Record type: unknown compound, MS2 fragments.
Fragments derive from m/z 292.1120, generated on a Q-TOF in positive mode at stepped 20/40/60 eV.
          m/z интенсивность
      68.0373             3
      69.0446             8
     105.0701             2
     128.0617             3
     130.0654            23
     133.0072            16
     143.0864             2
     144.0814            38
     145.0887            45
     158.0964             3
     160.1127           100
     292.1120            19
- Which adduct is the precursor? [M+H]+
- Give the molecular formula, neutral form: C14H17N3O2S
- What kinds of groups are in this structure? aniline nitrogen, sulfonamide, benzene ring, pyrazole
- SMILES: Cc1cc(C)c2c(c1)N(S(=O)(=O)c1cn[nH]c1)CCC2
